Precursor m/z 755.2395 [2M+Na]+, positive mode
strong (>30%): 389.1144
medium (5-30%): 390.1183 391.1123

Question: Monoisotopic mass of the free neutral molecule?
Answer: 366.1247
Question: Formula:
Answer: C20H19ClN4O
Question: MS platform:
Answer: Bruker timsTOF Pro 2
Question: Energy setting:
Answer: 40 eV
Question: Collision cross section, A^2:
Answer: 290.3
